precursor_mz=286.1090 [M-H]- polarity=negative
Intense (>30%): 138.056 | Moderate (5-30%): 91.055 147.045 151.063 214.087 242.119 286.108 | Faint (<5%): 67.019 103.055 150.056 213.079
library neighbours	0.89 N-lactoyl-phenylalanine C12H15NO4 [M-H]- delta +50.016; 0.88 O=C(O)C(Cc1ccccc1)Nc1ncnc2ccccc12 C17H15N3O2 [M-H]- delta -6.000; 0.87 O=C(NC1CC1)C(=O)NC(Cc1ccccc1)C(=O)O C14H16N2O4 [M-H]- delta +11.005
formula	C16H17NO4
smiles	c1cccc(CC(C(=O)O)N(CC)C(=O)c2ccoc2)c1
instrument	Bruker timsTOF Pro 2
collision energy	20 eV
ccs	165.7
